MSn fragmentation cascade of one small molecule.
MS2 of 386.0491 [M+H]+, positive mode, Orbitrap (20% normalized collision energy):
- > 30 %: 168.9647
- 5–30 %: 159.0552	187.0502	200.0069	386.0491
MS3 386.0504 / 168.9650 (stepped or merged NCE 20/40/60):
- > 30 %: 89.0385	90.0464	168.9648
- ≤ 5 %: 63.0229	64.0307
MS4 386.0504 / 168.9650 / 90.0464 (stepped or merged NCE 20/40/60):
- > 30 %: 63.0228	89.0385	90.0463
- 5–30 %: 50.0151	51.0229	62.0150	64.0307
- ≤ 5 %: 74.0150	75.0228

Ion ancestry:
C18H17BrN3O2+, minus C11H11N3O2 gives C7H6Br+, minus Br gives C7H6+
Predicted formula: C18H16BrN3O2
What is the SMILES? CN(Cc1ccccc1Br)C(=O)Cc1n[nH]c(=O)c2ccccc12
